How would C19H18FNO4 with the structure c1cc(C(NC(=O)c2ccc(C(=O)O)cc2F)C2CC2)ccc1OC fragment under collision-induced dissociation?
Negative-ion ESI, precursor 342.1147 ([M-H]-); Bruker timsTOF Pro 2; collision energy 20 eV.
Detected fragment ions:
  m/z 117.022 | i 25 | annotation C7H3NO-
  m/z 222.056 | i 2
  m/z 237.080 | i 4 | annotation C15H11NO2-
  m/z 248.108 | i 2 | annotation C17H14NO-
  m/z 250.124 | i 3 | annotation C17H16NO-
  m/z 263.096 | i 3 | annotation C17H13NO2-
  m/z 278.119 | i 89 | annotation C18H16NO2-
  m/z 298.126 | i 100 | annotation C18H17FNO2-
  m/z 342.116 | i 65 | annotation C19H17FNO4-
CCS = 196.3
